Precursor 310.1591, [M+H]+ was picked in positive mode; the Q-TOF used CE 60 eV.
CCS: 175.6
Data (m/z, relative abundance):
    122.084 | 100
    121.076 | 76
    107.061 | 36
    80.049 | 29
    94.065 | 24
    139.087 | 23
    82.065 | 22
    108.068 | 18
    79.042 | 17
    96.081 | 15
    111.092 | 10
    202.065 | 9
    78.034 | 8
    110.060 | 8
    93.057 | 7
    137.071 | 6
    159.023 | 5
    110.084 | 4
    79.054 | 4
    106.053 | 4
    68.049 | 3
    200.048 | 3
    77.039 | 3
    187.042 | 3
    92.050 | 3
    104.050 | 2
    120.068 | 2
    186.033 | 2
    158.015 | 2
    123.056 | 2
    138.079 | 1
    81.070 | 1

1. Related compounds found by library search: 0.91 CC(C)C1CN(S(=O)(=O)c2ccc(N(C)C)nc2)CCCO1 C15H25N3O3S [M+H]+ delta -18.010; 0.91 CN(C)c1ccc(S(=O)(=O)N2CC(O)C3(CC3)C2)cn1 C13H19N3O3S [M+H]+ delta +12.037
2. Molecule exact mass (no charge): 309.1511
3. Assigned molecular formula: C15H23N3O2S
4. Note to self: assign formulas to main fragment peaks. 122.084 C7H10N2+; 121.076 C7H9N2+; 108.068 C6H8N2+; 107.061 C6H7N2+; 94.065 C6H8N+; 82.065 C5H8N+; 80.049 C5H6N+; 79.042 C5H5N+
5. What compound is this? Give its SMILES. CN(C)c1ccc(S(=O)(=O)N2CCCC2C2CCC2)cn1
